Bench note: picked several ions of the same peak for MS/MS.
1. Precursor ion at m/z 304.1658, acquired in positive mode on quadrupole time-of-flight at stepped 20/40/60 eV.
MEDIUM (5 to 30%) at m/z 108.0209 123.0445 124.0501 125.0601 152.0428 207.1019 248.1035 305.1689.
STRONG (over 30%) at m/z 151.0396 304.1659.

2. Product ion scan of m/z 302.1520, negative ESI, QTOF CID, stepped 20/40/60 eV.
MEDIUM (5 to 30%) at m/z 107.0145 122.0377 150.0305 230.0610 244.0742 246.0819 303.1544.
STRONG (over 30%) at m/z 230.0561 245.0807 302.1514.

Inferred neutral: 303.1585 from 304.1658 as [M+H]+; 303.1593 from 302.1520 as [M-H]-
So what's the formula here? C16H21N3O3. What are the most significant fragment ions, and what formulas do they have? from the [M+H]+ precursor, 207.1019 C12H15O3+, 151.0396 C8H7O3+, 125.0601 C7H9O2+, 123.0445 C7H7O2+, 108.0209 C4H2N3O+. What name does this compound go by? 3-methoxy-N-(1-methyl-1H-pyrazol-4-yl)-4-(2-methylpropoxy)benzamide. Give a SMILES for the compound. c1(C(=O)Nc2cnn(C)c2)ccc(OCC(C)C)c(OC)c1.
